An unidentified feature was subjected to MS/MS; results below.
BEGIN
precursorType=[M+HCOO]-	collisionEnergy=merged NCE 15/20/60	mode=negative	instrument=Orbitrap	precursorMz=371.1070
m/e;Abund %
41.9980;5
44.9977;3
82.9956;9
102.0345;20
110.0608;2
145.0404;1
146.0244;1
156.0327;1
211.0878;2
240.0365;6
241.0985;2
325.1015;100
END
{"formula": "C18H18N2O2S", "groups": "amide; nitrile; benzene ring; thiophene", "smiles": "N#Cc1cccc(C(=O)NC(c2cccs2)C2CCOCC2)c1"}
